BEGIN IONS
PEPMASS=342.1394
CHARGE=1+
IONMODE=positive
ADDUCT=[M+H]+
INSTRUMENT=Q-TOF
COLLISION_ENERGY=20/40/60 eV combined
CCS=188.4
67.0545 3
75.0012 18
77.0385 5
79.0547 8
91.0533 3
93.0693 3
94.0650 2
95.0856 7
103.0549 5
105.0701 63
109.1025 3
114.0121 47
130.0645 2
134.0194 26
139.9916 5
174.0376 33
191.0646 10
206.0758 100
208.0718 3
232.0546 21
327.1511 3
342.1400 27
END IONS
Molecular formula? C17H19N5OS
Best-matching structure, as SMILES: Cc1ccc(Cc2nnc(NC(=O)NC3CCCC3C#N)s2)cc1
